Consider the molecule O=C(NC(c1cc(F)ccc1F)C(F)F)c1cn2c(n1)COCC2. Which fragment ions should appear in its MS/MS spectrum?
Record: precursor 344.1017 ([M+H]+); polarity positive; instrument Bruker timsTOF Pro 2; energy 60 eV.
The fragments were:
[79.030, 18]
[80.014, 5] (C4H2NO+)
[107.024, 97] (C5H3N2O+)
[127.036, 4] (C7H5F2+)
[151.051, 100] (C7H7N2O2+)
Ion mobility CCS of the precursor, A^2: 180.6
